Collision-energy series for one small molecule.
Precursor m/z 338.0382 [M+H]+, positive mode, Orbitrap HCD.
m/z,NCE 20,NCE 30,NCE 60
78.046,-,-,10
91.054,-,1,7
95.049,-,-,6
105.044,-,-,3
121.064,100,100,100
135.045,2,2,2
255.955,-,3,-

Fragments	121.064 C8H9O+
Formula	C15H16BrNO3
Smiles	CCOc1cc(OCc2ccc(OC)cc2)ncc1Br
